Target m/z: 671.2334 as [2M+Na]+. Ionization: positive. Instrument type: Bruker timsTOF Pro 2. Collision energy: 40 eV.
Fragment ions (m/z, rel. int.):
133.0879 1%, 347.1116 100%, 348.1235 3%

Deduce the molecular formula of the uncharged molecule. C17H16N4O3
Calc. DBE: 12
Which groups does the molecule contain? amide; methoxy; benzene ring; pyrazole
Give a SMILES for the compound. c1ccc(OC)cc1NC(=O)CNC(=O)c1ccc2[nH]ncc2c1
